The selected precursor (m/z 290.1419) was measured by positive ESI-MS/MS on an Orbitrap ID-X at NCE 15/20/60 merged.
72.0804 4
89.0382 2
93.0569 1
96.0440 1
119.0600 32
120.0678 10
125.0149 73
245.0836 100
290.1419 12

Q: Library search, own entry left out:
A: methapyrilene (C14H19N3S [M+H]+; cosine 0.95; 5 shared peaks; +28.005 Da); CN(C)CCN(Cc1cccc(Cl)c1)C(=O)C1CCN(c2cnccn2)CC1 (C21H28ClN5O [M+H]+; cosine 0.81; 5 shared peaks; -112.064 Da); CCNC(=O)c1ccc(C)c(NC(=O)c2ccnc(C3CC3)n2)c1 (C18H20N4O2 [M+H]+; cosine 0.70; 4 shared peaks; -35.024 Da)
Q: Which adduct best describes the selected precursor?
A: [M+H]+
Q: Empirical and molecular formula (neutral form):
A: C16H20ClN3
Q: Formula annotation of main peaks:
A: 245.0836 C14H14ClN2+; 125.0149 C7H6Cl+; 120.0678 C7H8N2+; 119.0600 C7H7N2+; 72.0804 C4H10N+
Q: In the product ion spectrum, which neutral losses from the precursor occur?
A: C2H7N (dimethylamine or ethylamine) to 245.0836
Q: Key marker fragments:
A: 125.0149 = chlorobenzyl
Q: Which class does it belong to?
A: Benzene and substituted derivatives / Benzylamines
Q: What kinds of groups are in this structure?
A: tertiary amine; benzene ring; pyridine; aryl chloride
Q: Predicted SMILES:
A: CN(C)CCN(Cc1ccc(Cl)cc1)c1ccccn1
Q: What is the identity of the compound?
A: Chloropyramine
